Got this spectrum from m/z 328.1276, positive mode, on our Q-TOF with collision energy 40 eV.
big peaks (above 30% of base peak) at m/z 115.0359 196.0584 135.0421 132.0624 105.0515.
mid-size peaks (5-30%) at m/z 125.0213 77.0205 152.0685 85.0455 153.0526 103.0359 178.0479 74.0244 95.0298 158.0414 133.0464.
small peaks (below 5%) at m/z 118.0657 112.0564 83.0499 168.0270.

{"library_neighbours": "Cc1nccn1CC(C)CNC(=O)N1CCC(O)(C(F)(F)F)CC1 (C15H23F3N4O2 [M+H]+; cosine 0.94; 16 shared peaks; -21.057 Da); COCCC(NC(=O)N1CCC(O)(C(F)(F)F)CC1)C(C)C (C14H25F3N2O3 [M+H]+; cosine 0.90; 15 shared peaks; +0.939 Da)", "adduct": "[M+H]+", "neutral_mass": "327.1195", "candidate_formulas": "C12H17F4N3O3 (-0.9 ppm), C15H16F3N3O2 (+2.6 ppm), C9H21N5O6S (-2.8 ppm), C12H20ClF6N (+4.5 ppm); 52 CHNOPSFCl formulas within 10 ppm", "formula": "C15H16F3N3O2", "fragments": "153.0526 C6H8F3O+; 152.0685 C6H9F3N+; 135.0421 C6H6F3+; 132.0624 C6H8F2N+; 125.0213 C4H4F3O+; 115.0359 C6H5F2+; 105.0515 C5H7F2+; 77.0205 C3H3F2+", "smiles": "Cc1ccc(-c2noc(N3CCC(O)(C(F)(F)F)CC3)n2)cc1"}
